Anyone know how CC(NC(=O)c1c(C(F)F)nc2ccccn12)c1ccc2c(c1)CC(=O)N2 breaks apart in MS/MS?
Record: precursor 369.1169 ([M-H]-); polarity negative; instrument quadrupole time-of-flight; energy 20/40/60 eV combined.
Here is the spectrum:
MAJOR (30-100%): [167.0428, 158.0612, 147.0367]
MODERATE (5-30%): [369.1169, 127.0301]
MINOR (0-5%): [201.0666, 157.0529]
